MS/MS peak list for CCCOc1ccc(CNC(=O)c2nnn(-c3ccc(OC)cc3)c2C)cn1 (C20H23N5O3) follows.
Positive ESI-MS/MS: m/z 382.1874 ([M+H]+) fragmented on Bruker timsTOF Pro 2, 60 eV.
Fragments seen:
Medium [5-30%]	77.039 [C6H5+] / 91.042 [C6H5N+] / 105.045 [C6H5N2+] / 107.050 [C7H7O+] / 119.073 [C8H9N+] / 130.066 [C9H8N+] / 131.073 [C9H9N+] / 132.045 [C8H6NO+] / 147.068 / 148.076 [C9H10NO+] / 162.082
Tall [above 30% of base peak]	80.050 [C5H6N+] / 108.045 [C6H6NO+] / 117.058 [C8H7N+] / 133.041 [C7H5N2O+] / 145.053 / 151.051 [C7H7N2O2+] / 160.076 / 173.048 / 188.071
CCS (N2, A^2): 207.7
